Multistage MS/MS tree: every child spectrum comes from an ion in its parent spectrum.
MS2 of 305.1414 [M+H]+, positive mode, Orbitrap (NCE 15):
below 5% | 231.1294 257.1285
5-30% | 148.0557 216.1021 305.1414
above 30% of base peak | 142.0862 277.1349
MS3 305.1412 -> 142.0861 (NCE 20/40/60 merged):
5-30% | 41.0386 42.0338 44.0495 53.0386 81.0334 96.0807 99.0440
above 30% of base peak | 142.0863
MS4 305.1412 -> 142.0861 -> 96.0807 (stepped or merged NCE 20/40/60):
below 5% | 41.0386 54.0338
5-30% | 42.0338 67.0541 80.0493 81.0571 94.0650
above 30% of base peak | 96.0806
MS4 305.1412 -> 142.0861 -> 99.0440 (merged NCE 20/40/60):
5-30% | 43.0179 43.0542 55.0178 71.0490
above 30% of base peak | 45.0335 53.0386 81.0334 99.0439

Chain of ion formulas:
C15H18FN4O2+ -(C8H6FN3)-> C7H12NO2+ -(CH2O2)-> C6H10N+
C15H18FN4O2+ -(C8H6FN3)-> C7H12NO2+ -(C2H5N)-> C5H7O2+
1. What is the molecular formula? C15H17FN4O2
2. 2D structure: O=C(O)C1CCN(Cc2cnnn2-c2ccccc2F)CC1
